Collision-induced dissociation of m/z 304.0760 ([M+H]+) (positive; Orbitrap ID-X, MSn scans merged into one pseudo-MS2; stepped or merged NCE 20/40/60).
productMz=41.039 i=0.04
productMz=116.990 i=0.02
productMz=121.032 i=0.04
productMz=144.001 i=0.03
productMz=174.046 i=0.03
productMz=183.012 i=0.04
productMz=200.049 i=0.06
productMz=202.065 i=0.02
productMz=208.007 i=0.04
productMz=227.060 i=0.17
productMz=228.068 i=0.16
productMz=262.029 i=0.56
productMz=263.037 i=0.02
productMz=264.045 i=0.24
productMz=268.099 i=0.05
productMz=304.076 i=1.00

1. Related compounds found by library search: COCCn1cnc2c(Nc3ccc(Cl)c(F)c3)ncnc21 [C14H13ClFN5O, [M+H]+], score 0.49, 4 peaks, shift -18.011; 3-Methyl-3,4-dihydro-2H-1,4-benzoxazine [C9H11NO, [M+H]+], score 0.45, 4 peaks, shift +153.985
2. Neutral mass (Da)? 303.0687
3. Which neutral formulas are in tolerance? C14H11ClFN5 (+0.1 ppm), C11H14FN3O4S (-0.6 ppm), C12H15F2N3S2 (+3.9 ppm); 23 CHNOPSFCl formulas within 5 ppm
4. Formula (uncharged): C14H11ClFN5
5. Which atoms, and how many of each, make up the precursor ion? C14H12ClFN5+
6. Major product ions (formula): 268.099 C14H11FN5+; 264.045 C11H8ClFN5+; 262.029 C11H6ClFN5+; 228.068 C11H7FN5+; 227.060 C11H6FN5+
7. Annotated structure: c12ncn(C3CC3)c1ncnc2Nc1ccc(F)c(Cl)c1
